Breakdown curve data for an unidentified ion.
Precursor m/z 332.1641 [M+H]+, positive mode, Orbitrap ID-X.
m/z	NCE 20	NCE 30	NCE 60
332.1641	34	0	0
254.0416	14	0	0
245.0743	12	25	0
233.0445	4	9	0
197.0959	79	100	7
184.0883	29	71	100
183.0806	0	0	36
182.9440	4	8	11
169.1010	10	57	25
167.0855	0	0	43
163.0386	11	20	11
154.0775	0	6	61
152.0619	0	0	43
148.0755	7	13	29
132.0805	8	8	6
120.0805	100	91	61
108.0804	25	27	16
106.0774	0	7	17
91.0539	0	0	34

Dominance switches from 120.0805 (C8H10N+) to 184.0883 (C13H12O+) across the collision energy range.
{"fragments": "197.0959 C14H13O+; 184.0883 C13H12O+; 183.0806 C13H11O+; 169.1010 C13H13+; 167.0855 C13H11+; 154.0775 C12H10+; 152.0619 C12H8+; 148.0755 C9H10NO+", "formula": "C22H21NO2", "smiles": "Cc1ccc(-c2ccc(OCC(=O)Nc3cccc(C)c3)cc2)cc1"}
